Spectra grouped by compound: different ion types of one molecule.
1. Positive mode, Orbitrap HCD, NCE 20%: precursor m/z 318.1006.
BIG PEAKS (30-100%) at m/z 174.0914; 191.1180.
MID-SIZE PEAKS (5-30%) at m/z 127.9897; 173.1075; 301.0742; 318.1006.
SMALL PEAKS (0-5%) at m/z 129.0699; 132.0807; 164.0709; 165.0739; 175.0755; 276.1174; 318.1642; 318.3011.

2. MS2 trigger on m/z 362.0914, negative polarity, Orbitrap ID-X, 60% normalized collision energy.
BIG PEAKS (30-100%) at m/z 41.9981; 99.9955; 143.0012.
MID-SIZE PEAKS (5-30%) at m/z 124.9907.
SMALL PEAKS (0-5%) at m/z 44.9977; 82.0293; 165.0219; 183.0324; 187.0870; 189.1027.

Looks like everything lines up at 317.0933 from 318.1006 as [M+H]+; 317.0932 from 362.0914 as [M+HCOO]- neutral.
Determine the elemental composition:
C16H16ClN3O2
Annotate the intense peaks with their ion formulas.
from the [M+HCOO]- precursor, 143.0012 C5H4ClN2O-, 124.9907 C5H2ClN2-, 99.9955 C4H3ClN-, 82.0293 C4H4NO-, 41.9981 CNO-
Name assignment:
rac-4-chloro-N-[(2R,3S)-6-oxo-2-phenylpiperidin-3-yl]-1H-pyrrole-2-carboxamide
Connectivity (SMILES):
O=C1CCC(NC(=O)c2cc(Cl)c[nH]2)C(c2ccccc2)N1
